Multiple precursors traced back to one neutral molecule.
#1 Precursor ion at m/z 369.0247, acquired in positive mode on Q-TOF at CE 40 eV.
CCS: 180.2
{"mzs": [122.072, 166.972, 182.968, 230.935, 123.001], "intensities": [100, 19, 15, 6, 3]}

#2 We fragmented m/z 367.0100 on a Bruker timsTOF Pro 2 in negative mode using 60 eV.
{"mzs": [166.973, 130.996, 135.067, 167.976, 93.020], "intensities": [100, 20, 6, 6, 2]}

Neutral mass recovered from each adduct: 368.0174 from 369.0247 as [M+H]+; 368.0173 from 367.0100 as [M-H]-.
formula	C14H13ClN4O2S2
fragments	from the [M+H]+ precursor, 230.935 C8H4ClO2S2+, 122.072 C6H8N3+
name	5-chloro-N-{5H,6H,7H,8H-[1,2,4]triazolo[1,5-a]pyridin-8-yl}-1-benzothiophene-3-sulfonamide
smiles	O=S(=O)(NC1CCCn2ncnc21)c1csc2ccc(Cl)cc12
